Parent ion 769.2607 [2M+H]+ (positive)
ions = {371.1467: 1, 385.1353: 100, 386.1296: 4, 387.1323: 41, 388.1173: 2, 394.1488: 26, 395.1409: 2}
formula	C18H25ClN2O3S
instrument	Bruker timsTOF Pro 2
collision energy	20 eV
ccs	271.1
